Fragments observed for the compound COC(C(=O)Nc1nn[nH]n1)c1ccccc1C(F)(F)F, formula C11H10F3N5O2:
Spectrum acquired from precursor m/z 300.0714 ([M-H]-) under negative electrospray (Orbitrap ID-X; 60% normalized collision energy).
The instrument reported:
m/z	height	assignment
40.007	58
41.998	71	CNO-
42.009	100
68.001	38
110.011	61	C2N5O-
145.028	33	C7H4F3-
174.030	40
